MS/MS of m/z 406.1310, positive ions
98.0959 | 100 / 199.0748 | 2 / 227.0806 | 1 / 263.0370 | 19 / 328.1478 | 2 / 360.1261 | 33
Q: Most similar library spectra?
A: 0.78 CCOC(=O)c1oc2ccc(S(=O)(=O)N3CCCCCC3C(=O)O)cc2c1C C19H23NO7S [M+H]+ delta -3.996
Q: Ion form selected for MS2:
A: [M+H]+
Q: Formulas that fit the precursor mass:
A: C20H23NO6S (-2.2 ppm), C11H25FN5O6PS (-2.5 ppm), C15H17FN9O2P (+2.6 ppm), C16H19N7O4S (+4.4 ppm), C14H29Cl2N3O4S (-4.6 ppm); 78 CHNOPSFCl formulas within 5 ppm
Q: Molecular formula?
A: C20H23NO6S
Q: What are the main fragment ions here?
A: 360.1261 C19H22NO4S+, 263.0370 C13H11O4S+, 98.0959 C6H12N+
Q: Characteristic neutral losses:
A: CH2O2 (formic acid (or H2O + CO)) to 360.1261
Q: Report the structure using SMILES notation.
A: c1ccc(Oc2ccc(S(=O)(=O)NC3(C(=O)O)CCCCC3)cc2)c(OC)c1
Q: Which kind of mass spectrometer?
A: Orbitrap ID-X
Q: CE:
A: 20% (normalized)
